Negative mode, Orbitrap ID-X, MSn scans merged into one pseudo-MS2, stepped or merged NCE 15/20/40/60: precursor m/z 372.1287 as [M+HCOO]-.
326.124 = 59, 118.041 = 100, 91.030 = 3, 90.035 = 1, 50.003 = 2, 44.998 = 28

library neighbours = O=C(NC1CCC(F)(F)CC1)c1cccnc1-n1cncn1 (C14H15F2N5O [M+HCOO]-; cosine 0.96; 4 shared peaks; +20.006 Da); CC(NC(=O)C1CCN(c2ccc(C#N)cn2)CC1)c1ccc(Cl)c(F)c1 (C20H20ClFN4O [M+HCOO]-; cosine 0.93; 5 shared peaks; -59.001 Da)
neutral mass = 327.1307
formula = C14H16F3N5O
fragments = 326.124 C14H15F3N5O-; 118.041 C6H4N3-
smiles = O=C(NC1CCN(CC(F)(F)F)CC1)c1cnn2ccncc12
